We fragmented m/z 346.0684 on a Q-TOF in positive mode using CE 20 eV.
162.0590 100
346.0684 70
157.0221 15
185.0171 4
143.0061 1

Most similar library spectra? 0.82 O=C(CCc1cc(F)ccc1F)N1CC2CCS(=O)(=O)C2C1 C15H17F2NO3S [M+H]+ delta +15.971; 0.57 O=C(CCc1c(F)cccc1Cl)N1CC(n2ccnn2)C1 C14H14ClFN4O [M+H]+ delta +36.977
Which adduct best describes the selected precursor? [M+H]+
Q: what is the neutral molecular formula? C15H17ClFNO3S
Deduce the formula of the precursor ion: C15H18ClFNO3S+
Label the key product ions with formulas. 185.0171 C9H7ClFO+; 162.0590 C6H12NO2S+; 157.0221 C8H7ClF+
Annotation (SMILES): O=C(CCc1ccc(Cl)c(F)c1)N1CC2CS(=O)(=O)CC2C1
What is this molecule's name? (3aR,6aS)-5-[3-(4-chloro-3-fluorophenyl)propanoyl]-hexahydro-1H-2lambda6-thieno[3,4-c]pyrrole-2,2-dione
